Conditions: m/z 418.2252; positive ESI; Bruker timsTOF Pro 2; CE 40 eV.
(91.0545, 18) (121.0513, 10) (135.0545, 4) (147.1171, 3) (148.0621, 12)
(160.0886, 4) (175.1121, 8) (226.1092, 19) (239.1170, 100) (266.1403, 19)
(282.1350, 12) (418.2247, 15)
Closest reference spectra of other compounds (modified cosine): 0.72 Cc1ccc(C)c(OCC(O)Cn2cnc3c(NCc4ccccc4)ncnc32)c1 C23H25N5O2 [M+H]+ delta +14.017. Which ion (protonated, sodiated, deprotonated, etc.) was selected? [M+H]+. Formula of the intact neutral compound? C24H27N5O2. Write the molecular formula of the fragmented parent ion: C24H28N5O2+. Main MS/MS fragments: 266.1403 C15H16N5+; 226.1092 C12H12N5+; 91.0545 C7H7+. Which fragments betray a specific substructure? 91.0545 = benzyl/tropylium. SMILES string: Cc1ccc(C)c(OCC(O)Cn2cnc3c(NCc4ccccc4)ncnc32)c1C. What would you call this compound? 1-[6-(benzylamino)-9H-purin-9-yl]-3-(2,3,6-trimethylphenoxy)propan-2-ol.
